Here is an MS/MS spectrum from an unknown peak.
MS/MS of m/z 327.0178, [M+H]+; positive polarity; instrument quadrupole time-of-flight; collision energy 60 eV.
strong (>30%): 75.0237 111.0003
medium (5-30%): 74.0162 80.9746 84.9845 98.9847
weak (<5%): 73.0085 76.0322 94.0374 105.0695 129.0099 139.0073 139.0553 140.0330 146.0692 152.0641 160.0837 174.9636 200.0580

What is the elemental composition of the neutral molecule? C11H10ClF3N2O2S
Structure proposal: N#CCCN(CC(F)(F)F)S(=O)(=O)c1ccc(Cl)cc1
